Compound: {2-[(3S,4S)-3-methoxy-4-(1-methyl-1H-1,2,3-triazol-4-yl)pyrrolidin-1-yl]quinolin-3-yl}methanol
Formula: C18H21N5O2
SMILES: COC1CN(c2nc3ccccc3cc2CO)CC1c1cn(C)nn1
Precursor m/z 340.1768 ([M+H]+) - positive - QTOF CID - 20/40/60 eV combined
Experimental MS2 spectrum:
{142.066, 25}  {215.119, 17}  {219.093, 15}  {221.107, 22}  {262.135, 31}  {263.127, 14}  {322.167, 62}  {340.177, 100}
